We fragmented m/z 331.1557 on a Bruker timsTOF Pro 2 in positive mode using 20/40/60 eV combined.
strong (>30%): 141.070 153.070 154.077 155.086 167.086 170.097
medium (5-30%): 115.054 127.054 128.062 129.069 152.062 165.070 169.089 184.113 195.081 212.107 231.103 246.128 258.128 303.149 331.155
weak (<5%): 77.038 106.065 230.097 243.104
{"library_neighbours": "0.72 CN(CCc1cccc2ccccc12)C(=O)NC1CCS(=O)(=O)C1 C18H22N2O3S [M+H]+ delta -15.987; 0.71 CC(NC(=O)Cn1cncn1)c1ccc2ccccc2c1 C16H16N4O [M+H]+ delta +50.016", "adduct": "[M+H]+", "formula": "C20H18N4O", "smiles": "O=C(Cn1nnc2ccccc21)NCCc1cccc2ccccc12"}
